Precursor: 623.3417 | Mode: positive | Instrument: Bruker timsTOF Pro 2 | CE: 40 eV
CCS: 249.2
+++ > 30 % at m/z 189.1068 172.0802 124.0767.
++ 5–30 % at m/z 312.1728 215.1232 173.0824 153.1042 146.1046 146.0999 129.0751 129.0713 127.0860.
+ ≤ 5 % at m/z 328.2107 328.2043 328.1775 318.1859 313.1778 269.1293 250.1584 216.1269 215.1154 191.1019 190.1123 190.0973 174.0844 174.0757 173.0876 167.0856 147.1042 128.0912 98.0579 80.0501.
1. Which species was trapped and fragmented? [2M+H]+
2. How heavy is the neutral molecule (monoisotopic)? 311.1667
3. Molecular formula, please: C15H25N3O2S
4. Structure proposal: CCSC1CCC(NC(=O)NC(C)c2c(C)noc2C)C1
